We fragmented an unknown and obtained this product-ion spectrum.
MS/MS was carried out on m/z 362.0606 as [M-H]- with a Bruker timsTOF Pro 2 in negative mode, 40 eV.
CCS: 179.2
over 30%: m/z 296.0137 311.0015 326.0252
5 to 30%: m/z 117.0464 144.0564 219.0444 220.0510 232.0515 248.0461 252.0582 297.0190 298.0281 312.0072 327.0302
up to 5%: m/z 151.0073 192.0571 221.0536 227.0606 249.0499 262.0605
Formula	C16H14FN3O4S
Smiles	n1cc(NS(=O)(=O)c2cc(OC)c(OC)cc2F)nc2ccccc12
